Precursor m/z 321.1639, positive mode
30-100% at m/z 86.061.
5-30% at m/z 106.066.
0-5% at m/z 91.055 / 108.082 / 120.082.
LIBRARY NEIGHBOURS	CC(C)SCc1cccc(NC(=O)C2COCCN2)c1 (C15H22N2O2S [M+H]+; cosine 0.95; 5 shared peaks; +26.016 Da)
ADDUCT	[M+H]+
NEUTRAL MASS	320.1558
FORMULA	C17H24N2O2S
FRAGMENTS	120.082 C8H10N+, 106.066 C7H8N+, 91.055 C7H7+, 86.061 C4H8NO+
DIAGNOSTIC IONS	91.055 = benzyl/tropylium
SMILES	N(C(=O)C1COCCN1)c1cccc(CSC2CCCC2)c1
NAME	N-{3-[(cyclopentylsulfanyl)methyl]phenyl}morpholine-3-carboxamide
INSTRUMENT	Bruker timsTOF Pro 2
COLLISION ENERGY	60 eV
CCS	179.4
